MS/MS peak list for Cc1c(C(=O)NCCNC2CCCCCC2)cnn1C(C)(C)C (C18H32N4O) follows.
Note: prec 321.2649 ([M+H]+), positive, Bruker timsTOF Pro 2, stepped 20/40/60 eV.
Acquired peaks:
peak,m/z,rel. int.,annotation
1,109.0405,100.0,C5H5N2O+
2,321.2654,95.4,C18H33N4O+
3,152.0828,78.3,C7H10N3O+
4,208.1455,37.6,C11H18N3O+
5,165.1032,5.6,C9H13N2O+
6,265.2028,3.0,C14H25N4O+
